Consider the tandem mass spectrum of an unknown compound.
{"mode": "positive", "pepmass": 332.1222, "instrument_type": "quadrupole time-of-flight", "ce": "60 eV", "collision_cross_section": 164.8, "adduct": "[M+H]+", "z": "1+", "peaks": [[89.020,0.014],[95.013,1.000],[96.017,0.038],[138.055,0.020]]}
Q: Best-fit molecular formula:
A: C14H16F3N3O3
Q: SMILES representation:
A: O=C(NC1(C(F)(F)F)CC1)N1CCN(C(=O)c2ccco2)CC1
